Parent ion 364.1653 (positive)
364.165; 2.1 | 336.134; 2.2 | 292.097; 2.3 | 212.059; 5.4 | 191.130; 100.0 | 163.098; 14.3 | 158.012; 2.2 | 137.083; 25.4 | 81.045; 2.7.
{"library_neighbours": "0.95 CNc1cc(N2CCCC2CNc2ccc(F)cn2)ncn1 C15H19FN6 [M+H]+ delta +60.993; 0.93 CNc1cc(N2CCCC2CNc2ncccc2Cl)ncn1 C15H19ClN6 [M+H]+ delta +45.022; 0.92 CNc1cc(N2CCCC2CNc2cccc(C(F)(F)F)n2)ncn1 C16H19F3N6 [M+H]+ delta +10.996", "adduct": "[M+H]+", "neutral_mass": "363.1574", "formula": "C16H22ClN7O", "fragments": "212.059 C9H11ClN3O+, 191.130 C10H15N4+, 163.098 C8H11N4+, 137.083 C6H9N4+", "smiles": "CCOc1nc(NCC2CCCN2c2cc(NC)ncn2)ncc1Cl", "instrument": "Bruker timsTOF Pro 2", "collision_energy": "40 eV", "ccs": "188.8"}
